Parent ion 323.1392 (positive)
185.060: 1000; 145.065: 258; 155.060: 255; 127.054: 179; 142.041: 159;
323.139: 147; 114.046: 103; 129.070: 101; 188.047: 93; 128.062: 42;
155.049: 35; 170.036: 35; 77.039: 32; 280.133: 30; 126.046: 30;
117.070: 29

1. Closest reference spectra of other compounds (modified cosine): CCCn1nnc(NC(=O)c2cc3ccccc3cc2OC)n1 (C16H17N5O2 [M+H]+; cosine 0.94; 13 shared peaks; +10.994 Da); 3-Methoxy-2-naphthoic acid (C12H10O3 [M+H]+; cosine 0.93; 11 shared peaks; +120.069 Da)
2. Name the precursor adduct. [M+H]+
3. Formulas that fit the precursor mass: C11H20ClFN6O2 (-0.3 ppm), C19H18N2O3 (+0.6 ppm), C14H27ClN2S2 (+4.7 ppm); 24 CHNOPSFCl formulas within 5 ppm
4. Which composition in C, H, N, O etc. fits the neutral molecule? C19H18N2O3
5. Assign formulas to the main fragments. 185.060 C12H9O2+, 145.065 C10H9O+, 142.041 C10H6O+, 127.054 C10H7+, 114.046 C9H6+
6. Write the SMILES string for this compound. COc1cc2ccccc2cc1C(=O)Nc1onc2c1CCCC2
7. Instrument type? Orbitrap ID-X, MSn scans merged into one pseudo-MS2
8. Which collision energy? NCE 20/30/40/60 merged
